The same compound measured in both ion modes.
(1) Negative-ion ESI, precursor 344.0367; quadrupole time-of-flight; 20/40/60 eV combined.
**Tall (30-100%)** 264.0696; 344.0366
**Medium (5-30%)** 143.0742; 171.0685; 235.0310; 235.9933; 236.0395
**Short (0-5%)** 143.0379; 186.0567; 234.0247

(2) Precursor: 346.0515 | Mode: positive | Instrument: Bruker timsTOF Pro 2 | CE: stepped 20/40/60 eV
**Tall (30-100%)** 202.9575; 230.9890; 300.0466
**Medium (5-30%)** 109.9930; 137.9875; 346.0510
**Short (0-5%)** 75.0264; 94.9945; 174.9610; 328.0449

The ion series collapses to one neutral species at 345.0440 from 344.0367 as [M-H]-; 345.0442 from 346.0515 as [M+H]+.
Formula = C14H16ClNO5S
Fragments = from the [M-H]- precursor, 264.0696 C13H14NO3S-, 236.0395 C11H10NO3S-, 235.9933 C11H7ClNOS-, 235.0310 C11H9NO3S-
Smiles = CCS(=O)(=O)c1ccc(Cl)c(C(=O)N2CCCC2C(=O)O)c1
